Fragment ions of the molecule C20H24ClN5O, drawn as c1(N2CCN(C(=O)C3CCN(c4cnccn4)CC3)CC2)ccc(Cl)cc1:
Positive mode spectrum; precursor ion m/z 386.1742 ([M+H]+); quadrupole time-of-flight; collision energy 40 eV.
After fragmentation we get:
(96.056 2.2)
(108.056 100.0)
(134.072 18.6)
(146.072 3.9)
(154.042 4.7)
(160.088 5.7)
(162.103 97.4)
(172.088 11.2)
(190.098 95.3)
(197.085 21.8)
(291.126 2.2)
Ion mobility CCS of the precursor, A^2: 197.3
